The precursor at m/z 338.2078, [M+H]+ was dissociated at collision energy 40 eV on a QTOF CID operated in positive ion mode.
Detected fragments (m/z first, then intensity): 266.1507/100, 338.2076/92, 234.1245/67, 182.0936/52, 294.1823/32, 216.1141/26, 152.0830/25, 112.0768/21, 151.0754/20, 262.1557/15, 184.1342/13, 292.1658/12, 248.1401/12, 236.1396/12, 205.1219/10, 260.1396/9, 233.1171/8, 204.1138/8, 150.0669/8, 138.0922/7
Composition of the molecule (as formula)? C17H27N3O4. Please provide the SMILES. CCOC1CC(O)C12CCN(c1cc(OC)nc(COC)n1)CC2.
